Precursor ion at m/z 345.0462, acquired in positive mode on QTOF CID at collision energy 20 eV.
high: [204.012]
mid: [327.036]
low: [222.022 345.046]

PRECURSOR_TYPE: [M+H]+. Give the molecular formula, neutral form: C17H13ClN2O2S. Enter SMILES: C(=O)(Nc1ccc(Cl)cc1C)c1ccc(-c2cccs2)[nH]c1=O.
